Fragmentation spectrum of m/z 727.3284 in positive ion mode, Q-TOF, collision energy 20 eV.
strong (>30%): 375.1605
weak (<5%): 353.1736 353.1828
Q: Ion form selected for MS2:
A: [2M+Na]+
Q: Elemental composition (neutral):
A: C20H21FN4O
Q: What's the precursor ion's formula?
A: C40H42F2N8NaO2+
Q: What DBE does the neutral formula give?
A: 12
